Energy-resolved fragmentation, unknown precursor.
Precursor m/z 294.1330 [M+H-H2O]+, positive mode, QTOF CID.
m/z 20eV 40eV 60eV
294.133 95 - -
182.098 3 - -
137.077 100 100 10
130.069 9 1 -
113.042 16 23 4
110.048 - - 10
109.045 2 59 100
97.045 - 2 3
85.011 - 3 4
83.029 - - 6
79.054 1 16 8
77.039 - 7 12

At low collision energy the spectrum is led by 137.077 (C9H10F+); at high energy, 109.045 (C7H6F+) takes over.
Fragments: 137.077 C9H10F+; 113.042 C6H9S+; 109.045 C7H6F+; 79.054 C6H7+; 77.039 C6H5+
Formula: C16H22FNO2S
Smiles: CC(C)(C(=O)NCC1(O)CCSCC1)c1ccc(F)cc1
